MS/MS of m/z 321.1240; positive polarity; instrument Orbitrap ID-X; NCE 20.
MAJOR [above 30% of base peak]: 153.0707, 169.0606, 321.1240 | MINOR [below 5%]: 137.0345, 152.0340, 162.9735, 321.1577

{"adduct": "[M+H]+", "neutral_mass": "320.1172", "formula": "C16H17FN2O4", "fragments": "169.0606 C7H9N2O3+, 153.0707 C9H10FO+, 152.0340 C7H6NO3+", "smiles": "COc1ccc(C(C)NC(=O)c2c[nH]c(=O)cc2OC)cc1F"}
